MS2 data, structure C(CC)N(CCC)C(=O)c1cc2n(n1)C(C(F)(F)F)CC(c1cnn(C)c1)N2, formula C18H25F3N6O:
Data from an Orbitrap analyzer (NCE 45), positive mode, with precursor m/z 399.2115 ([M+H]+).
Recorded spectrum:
[169.057,9] "C8H7F2N2+"
[189.063,53] "C8H8F3N2+"
[220.082,8]
[221.070,6]
[316.102,100]
